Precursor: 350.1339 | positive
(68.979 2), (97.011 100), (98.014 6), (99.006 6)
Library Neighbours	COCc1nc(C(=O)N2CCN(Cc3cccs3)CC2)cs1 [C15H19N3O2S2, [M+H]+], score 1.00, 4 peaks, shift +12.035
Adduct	[M+H]+
Neutral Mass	349.1260
Formula	C17H20FN3O2S
Smiles	Cn1ccc(C(=O)NCC2CC(F)CN2Cc2cccs2)cc1=O
Instrument	Bruker timsTOF Pro 2
Collision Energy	60 eV
Ccs	182.4
